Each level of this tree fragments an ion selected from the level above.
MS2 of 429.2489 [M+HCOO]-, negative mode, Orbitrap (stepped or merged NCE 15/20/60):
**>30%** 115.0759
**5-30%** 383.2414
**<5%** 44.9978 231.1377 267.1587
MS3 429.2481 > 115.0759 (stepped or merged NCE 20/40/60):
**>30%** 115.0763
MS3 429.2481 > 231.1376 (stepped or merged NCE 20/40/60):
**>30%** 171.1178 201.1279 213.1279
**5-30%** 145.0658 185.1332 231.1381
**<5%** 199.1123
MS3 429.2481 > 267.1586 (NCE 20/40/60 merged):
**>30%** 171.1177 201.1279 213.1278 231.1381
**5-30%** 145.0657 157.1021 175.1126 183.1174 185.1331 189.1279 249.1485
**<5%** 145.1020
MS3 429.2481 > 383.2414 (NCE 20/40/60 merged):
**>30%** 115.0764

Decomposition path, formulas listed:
C22H37O8- -(C16H26O6)-> C6H11O2-
C22H37O8- -(C7H18O6)-> C15H19O2-
C22H37O8- -(C7H14O4)-> C15H23O4-
C22H37O8- -(CH2O2)-> C21H35O6-
- Neutral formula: C21H36O6
- Predicted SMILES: CCCCCC(=O)OC1C=C(CO)C(O)(CO)C2(C)C(O)CCC(C)(C)C12
- What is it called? Nanangenine G
